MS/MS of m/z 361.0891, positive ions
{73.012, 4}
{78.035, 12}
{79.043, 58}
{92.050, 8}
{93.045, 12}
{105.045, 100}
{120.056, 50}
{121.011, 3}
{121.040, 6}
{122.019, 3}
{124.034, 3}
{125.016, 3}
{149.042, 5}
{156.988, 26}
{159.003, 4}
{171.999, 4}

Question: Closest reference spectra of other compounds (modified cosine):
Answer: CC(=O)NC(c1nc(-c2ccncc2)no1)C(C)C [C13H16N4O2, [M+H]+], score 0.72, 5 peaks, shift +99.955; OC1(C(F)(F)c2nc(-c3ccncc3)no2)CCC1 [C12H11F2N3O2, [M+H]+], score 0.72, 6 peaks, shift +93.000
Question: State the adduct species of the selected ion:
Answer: [M+H]+
Question: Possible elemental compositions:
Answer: C17H17ClN4OS (+1.8 ppm), C8H18F5N4O2PS (+2.8 ppm), C8H16F4N2O9 (+7.3 ppm); 134 CHNOPSFCl formulas within 10 ppm
Question: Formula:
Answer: C17H17ClN4OS
Question: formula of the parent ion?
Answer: C17H18ClN4OS+
Question: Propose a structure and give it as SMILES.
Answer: C(Nc1nnc(-c2ccncc2)o1)c1c(Cl)cccc1SC(C)C
Question: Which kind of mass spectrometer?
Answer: Bruker timsTOF Pro 2
Question: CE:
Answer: 60 eV
Question: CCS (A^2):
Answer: 189.5
